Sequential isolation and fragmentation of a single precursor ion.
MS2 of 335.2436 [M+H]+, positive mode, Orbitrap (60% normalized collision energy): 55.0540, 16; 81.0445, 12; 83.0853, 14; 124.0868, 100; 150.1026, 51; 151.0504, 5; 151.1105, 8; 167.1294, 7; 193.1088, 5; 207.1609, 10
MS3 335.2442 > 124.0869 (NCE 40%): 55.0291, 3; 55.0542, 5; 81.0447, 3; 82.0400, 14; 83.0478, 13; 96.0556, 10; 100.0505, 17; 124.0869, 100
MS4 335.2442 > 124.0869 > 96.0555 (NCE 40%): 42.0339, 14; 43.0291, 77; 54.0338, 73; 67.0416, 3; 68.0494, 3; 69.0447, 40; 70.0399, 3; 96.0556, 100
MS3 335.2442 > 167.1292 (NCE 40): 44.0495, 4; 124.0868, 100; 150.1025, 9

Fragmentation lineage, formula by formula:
C18H31N4O2+ -(C12H21NO2)-> C6H10N3+ -(C2H4)-> C4H6N3+
C18H31N4O2+ -(C10H16O2)-> C8H15N4+
Question: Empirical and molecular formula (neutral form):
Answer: C18H30N4O2
Question: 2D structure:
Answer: CCC(OC1CCCCC1)C(=O)NC(C)c1nnc2n1CCCC2
